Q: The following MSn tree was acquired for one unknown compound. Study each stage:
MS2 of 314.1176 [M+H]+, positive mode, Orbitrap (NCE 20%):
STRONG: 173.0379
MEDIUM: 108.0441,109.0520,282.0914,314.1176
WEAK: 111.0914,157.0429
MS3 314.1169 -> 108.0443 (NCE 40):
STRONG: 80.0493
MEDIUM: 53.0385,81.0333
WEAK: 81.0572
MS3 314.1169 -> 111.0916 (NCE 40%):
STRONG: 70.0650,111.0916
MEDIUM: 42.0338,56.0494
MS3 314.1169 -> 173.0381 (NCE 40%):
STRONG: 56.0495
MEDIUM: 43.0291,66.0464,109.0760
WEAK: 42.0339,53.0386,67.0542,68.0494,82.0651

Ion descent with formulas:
C13H20N3O4S+ -(C7H14N2O3S)-> C6H6NO+
C13H20N3O4S+ -(C7H9NO4S)-> C6H11N2+
C13H20N3O4S+ -(C7H11NO2)-> C6H9N2O2S+
Formula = C13H19N3O4S
Smiles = COC(CNS(=O)(=O)c1c(C)nn(C)c1C)c1ccco1
